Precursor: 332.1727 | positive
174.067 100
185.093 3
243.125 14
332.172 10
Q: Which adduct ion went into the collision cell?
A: [M+H]+
Q: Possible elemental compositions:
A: C16H21N5O3 (+3.0 ppm), C12H26FNO8 (+3.6 ppm), C8H26ClN9OS (-4.6 ppm), C11H21F4N5O2 (+6.9 ppm), C13H27F2NO4S (+7.7 ppm); 34 CHNOPSFCl formulas within 10 ppm
Q: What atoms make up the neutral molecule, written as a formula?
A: C16H21N5O3
Q: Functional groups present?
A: amide, carbamate, pyrrolidine, pyrazole
Q: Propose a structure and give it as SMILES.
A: CN(C)C(=O)OC1CCN(C(=O)c2cnn(C)c2-n2cccc2)C1
Q: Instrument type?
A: Bruker timsTOF Pro 2
Q: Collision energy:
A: 20 eV
Q: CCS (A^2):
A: 178.9
